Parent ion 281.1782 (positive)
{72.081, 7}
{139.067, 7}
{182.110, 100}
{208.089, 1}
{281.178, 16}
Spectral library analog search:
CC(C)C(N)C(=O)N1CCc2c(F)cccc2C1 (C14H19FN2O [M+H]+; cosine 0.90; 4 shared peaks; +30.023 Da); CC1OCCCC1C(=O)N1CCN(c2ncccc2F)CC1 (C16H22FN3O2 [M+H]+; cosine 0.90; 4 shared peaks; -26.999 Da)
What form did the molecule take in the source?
[M+H]+
Calculate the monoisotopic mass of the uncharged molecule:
280.1699
Candidate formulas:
C13H26ClFN2O (-3.0 ppm), C14H21FN4O (+3.5 ppm), C7H18F2N10 (+9.0 ppm); 14 CHNOPSFCl formulas within 10 ppm
Composition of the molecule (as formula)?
C14H21FN4O
Note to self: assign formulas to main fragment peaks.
182.110 C9H13FN3+, 139.067 C7H8FN2+, 72.081 C4H10N+
Are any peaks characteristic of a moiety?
72.081 = valine immonium
Structure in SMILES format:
CC(C)C(N)C(=O)N1CCN(c2ccc(F)cn2)CC1
Instrument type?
Bruker timsTOF Pro 2
Collision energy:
20 eV
CCS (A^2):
166.8
